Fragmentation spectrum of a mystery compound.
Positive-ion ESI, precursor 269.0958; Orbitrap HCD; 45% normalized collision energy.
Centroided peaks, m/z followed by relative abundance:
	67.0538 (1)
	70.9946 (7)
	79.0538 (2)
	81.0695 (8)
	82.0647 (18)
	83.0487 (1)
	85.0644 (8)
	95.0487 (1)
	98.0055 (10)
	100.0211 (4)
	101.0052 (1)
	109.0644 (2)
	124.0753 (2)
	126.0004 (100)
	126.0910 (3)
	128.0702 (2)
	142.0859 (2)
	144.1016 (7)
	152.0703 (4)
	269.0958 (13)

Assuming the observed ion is [M+H]+, M is 269.0958 - 1.0073 = 268.0885 Da.
Mass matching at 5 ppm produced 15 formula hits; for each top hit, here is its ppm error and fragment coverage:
C12H16N2O3S +1.3 ppm, 100%
C10H18F2N2S2 +2.2 ppm, 27%
C9H17FN2O4S -2.9 ppm, 43%
C7H11F3N6O2 -3.9 ppm, 30%
C7H17ClN6OS +4.5 ppm, 40%
Most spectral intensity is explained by C12H16N2O3S; it sits at +1.3 ppm with RDBE 6.
Identify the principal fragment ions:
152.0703 C8H10NO2+, loss of C4H7NOS
144.1016 C7H14NO2+, loss of C5H3NOS
126.0910 C7H12NO+, loss of C5H5NO2S
126.0004 C5H4NOS+, loss of C7H13NO2
100.0211 C4H6NS+, loss of C8H11NO3
98.0055 C4H4NS+, loss of C8H13NO3
85.0644 C5H9O+, loss of C7H8N2O2S
82.0647 C5H8N+, loss of C7H9NO3S
81.0695 C6H9+, loss of C6H8N2O3S
The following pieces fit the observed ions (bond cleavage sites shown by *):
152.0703 *C(=O)CC1CCN(C(*)=O)CC1
144.1016 *N1CCC(CC(=O)O)CC1
126.0004 *C(=O)c1scnc1C
100.0211 *c1scnc1C
The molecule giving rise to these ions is Cc1ncsc1C(=O)N1CCC(CC(=O)O)CC1 (C12H16N2O3S).
